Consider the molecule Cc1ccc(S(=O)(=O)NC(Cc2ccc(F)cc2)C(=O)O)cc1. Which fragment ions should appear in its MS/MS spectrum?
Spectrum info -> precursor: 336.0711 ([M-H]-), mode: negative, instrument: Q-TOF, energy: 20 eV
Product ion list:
tall: [155.017	336.072]
medium: [165.036	170.028]
Ion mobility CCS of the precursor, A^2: 177.1
